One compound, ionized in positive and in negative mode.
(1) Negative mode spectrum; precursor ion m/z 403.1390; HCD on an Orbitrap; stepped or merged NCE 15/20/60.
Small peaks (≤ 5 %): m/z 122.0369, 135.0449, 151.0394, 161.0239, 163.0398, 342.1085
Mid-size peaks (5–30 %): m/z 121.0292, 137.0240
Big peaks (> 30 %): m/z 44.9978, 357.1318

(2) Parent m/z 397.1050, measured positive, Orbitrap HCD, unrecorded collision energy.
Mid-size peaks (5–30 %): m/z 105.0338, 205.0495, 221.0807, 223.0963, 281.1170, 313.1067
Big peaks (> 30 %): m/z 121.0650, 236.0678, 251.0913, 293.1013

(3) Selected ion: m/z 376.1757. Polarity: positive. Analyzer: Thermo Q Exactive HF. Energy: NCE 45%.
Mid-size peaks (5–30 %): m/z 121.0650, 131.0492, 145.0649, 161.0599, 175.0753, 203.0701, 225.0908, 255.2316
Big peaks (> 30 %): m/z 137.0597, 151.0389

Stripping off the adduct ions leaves 358.1408 from 403.1390 as [M+HCOO]-; 358.1418 from 397.1050 as [M+K]+; 358.1419 from 376.1757 as [M+NH4]+.
FORMULA	C20H22O6
FRAGMENTS	from the [M+HCOO]- precursor, 357.1318 C20H21O6-, 163.0398 C9H7O3-, 151.0394 C8H7O3-, 137.0240 C7H5O3-, 121.0292 C7H5O2-
CLASS	Furanoid lignans
SMILES	COc1ccc(C2OCC3C(c4ccc(OC)c(O)c4)OCC23)cc1O
NAME	Clemaphenol A
